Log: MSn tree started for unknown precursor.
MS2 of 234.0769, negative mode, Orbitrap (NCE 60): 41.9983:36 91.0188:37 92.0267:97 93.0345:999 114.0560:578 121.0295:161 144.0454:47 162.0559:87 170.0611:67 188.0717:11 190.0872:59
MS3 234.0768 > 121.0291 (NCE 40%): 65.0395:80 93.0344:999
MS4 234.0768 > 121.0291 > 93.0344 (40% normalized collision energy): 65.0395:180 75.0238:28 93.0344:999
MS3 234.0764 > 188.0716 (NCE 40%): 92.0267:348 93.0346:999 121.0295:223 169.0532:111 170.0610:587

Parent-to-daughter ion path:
C12H12NO4- -(C5H7NO2)-> C7H5O2- -(CO)-> C6H5O-
C12H12NO4- -(CH2O2)-> C11H10NO2-
{"adduct": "[M-H]-", "formula": "C12H13NO4", "smiles": "O=C(O)C1CCCN1C(=O)c1ccccc1O", "name": "1-(2-hydroxybenzoyl)pyrrolidine-2-carboxylic acid"}
